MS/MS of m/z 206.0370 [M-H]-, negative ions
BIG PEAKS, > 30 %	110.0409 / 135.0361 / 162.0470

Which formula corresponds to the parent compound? C9H6FN3O2
What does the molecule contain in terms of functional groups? carboxylic acid, benzene ring, aryl fluoride
SMILES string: C(=O)(O)c1cnn(-c2ccc(F)cc2)n1
Instrument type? Orbitrap ID-X
Collision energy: 20% (normalized)
